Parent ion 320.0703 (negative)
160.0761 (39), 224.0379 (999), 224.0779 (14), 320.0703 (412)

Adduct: [M-H]-
Candidate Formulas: C9H15F4N3O3S (+1.7 ppm), C14H15N3O4S (-2.3 ppm), C8H14F3N3O7 (-2.5 ppm), C18H7N7 (+4.0 ppm), C10H8F5N7 (+4.5 ppm); 35 CHNOPSFCl formulas within 5 ppm
Formula: C14H15N3O4S
Fragments: 224.0379 C10H10NO3S-, 160.0761 C10H10NO-
Smiles: Cc1cc(NS(=O)(=O)c2ccc(NC(=O)C3CC3)cc2)no1
Name: N-(4-{[(5-methyl-3-isoxazolyl)amino]sulfonyl}phenyl)cyclopropanecarboxamide
Instrument: Orbitrap ID-X
Collision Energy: NCE 20%
